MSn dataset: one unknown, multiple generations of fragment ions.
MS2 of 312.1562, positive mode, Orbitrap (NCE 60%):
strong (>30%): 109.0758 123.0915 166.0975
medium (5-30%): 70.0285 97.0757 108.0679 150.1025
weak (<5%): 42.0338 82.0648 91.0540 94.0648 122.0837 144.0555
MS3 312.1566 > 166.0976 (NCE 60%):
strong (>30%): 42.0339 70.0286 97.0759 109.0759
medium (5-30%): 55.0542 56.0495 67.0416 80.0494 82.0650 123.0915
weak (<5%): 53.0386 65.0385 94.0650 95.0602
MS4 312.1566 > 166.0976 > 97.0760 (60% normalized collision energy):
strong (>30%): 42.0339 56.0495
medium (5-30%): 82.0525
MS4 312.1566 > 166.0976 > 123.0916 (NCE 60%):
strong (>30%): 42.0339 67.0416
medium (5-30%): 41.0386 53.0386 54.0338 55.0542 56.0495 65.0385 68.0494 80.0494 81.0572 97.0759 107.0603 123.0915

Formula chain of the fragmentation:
C15H18N7O+ -(C7H6N4)-> C8H12N3O+ -(C3H3NO)-> C5H9N2+
C15H18N7O+ -(C7H6N4)-> C8H12N3O+ -(CHNO)-> C7H11N2+
Q: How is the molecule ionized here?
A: [M+H]+
Q: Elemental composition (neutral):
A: C15H17N7O
Q: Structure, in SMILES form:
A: Cc1cc(C)n(CCNC(=O)c2nnn(-c3ccccc3)n2)n1
